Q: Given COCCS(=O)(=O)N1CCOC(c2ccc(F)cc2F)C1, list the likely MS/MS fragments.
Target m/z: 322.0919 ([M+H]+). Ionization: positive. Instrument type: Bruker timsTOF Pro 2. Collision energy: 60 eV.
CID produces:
166.047=100 [C9H6F2N+] 153.039=57 168.062=52 [C9H8F2N+] 127.036=48 [C7H5F2+] 148.056=42 [C9H7FN+] 151.036=38 [C9H5F2+] 141.051=22 [C8H7F2+] 121.045=19 [C8H6F+]
CCS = 166.2
